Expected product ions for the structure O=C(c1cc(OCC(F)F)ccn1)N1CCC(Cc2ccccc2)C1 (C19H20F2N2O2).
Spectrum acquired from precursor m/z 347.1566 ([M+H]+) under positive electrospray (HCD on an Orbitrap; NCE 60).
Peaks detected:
[
    [91.0542,0.100]
    [96.0245,0.046]
    [117.0700,0.034]
    [138.0352,0.022]
    [176.0521,1.000]
]
